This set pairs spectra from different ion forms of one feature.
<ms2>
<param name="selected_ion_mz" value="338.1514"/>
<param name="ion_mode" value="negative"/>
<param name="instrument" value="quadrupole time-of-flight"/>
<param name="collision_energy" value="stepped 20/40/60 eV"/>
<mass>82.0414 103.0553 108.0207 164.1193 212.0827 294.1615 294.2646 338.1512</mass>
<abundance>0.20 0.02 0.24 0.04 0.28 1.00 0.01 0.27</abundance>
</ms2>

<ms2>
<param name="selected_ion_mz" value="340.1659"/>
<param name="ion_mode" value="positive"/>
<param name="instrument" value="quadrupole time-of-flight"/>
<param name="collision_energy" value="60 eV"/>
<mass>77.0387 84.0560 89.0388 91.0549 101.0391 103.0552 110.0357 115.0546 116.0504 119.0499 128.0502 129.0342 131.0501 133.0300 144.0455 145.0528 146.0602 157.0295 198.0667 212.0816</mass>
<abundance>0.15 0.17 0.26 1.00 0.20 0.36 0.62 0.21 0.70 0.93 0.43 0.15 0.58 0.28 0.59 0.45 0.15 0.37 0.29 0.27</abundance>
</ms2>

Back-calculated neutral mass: 339.1587 from 338.1514 as [M-H]-; 339.1586 from 340.1659 as [M+H]+.
Q: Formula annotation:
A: C19H21N3O3
Q: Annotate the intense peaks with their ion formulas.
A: from the [M+H]+ precursor, 144.0455 C9H6NO+, 119.0499 C8H7O+, 116.0504 C8H6N+, 110.0357 C4H4N3O+, 91.0549 C7H7+
Q: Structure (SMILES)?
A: O=C1OC(C(=O)Nc2ccnn2C2CCCCC2)Cc2ccccc21
Q: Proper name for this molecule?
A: N-(1-cyclohexyl-1H-pyrazol-5-yl)-1-oxo-3,4-dihydro-1H-2-benzopyran-3-carboxamide
